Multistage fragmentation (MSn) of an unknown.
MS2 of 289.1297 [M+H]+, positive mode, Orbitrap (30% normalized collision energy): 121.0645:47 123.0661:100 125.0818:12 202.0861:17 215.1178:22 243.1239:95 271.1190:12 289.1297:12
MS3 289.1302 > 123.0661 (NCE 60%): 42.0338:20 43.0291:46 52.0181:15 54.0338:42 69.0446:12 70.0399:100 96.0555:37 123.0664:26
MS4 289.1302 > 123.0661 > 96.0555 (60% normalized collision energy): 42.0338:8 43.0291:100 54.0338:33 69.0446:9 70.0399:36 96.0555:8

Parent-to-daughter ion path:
C14H17N4O3+ -(C9H10O3)-> C5H7N4+ -(CHN)-> C4H6N3+
Question: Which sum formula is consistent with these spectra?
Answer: C14H16N4O3
Question: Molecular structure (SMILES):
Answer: COc1cccc(C(O)C(=O)N2CCn3cnnc3C2)c1
